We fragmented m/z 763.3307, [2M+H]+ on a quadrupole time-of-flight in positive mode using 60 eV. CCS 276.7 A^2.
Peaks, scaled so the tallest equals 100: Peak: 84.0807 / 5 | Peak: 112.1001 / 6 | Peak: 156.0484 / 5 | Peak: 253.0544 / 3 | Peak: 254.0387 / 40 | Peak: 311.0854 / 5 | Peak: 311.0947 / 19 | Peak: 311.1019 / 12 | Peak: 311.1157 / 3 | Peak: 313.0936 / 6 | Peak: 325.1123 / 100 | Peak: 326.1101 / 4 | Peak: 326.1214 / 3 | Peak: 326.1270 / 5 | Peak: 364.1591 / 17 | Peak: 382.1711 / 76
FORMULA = C20H23N5OS
FRAGMENTS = 382.1711 C20H24N5OS+, 364.1591 C20H22N5S+, 325.1123 C17H17N4OS+, 311.0947 C16H15N4OS+, 254.0387 C13H8N3OS+
SMILES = c1sc(-c2cnn(-c3ccccc3)c2)nc1C(=O)N1CC(C)N(C)CC1C
